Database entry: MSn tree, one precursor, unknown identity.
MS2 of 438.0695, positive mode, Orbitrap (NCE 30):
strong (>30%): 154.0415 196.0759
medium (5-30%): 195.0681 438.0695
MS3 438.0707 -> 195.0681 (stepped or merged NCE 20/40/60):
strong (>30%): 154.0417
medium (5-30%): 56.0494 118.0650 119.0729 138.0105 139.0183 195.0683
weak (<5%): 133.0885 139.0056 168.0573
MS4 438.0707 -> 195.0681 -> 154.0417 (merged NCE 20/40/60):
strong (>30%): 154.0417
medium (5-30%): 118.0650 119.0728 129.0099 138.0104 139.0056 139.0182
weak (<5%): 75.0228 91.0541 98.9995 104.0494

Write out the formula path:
C19H21ClN3O3S2+ -(C9H9NO3S2)-> C10H12ClN2+ -(C2H3N)-> C8H9ClN+
- Which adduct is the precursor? [M+H]+
- So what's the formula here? C19H20ClN3O3S2
- Give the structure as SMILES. C1CN(S(=O)(=O)c2cc(-c3cc(CC)no3)cs2)CCN1c1ccc(Cl)cc1
- Name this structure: 1-(4-CHLOROPHENYL)-4-{[4-(3-ETHYL-1,2-OXAZOL-5-YL)THIOPHEN-2-YL]SULFONYL}PIPERAZINE
